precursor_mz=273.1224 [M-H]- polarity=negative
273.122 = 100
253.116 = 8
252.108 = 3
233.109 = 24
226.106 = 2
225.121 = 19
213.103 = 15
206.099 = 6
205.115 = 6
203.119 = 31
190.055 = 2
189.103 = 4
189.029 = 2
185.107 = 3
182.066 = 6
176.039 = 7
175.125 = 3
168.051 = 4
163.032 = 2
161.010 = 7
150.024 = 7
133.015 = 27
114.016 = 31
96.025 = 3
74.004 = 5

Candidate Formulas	C13H17F3N2O (+1.4 ppm), C8H15FN8O2 (-1.9 ppm), C16H16F2N2 (+5.6 ppm), C13H20F2N2S (-6.7 ppm), C10H18N4O5 (+7.1 ppm); 19 CHNOPSFCl formulas within 10 ppm
Formula	C13H17F3N2O
Precursor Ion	C13H16F3N2O-
Fragments	253.116 C13H15F2N2O-; 233.109 C13H14FN2O-; 225.121 C12H15F2N2-; 213.103 C13H13N2O-; 203.119 C12H15N2O-; 161.010 C6H2F3NO-; 133.015 C5H2F3N-; 114.016 C5H2F2N-
Neutral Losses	FH (hydrogen fluoride) to 253.116
Smiles	c1(C(=O)N2CCCCC(C)C2)c[nH]c(C(F)(F)F)c1
Instrument	Bruker timsTOF Pro 2
Collision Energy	40 eV
Ccs	161.6
